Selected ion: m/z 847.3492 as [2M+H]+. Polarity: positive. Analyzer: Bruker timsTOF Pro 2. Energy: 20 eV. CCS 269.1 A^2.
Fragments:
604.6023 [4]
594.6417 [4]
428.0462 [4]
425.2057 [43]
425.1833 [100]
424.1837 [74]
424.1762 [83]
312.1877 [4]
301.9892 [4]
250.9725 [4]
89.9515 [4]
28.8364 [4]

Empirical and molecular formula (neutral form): C22H25N5O2S
Which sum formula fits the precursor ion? C44H51N10O4S2+
